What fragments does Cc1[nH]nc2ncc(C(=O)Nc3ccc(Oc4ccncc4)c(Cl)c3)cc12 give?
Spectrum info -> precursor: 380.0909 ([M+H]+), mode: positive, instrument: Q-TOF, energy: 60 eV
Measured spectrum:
79.0427 999 C5H5N+
96.0451 64 C5H6NO+
104.0501 97
105.0453 60
132.0449 44
132.0566 235
133.0637 123
150.0672 74
157.0766 54 C10H9N2+
160.0521 301
185.0723 68
220.0406 100
221.0480 118 C11H10ClN2O+
222.0325 83
247.0277 287 C12H8ClN2O2+
380.0914 42 C19H15ClN5O2+
CCS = 204.0
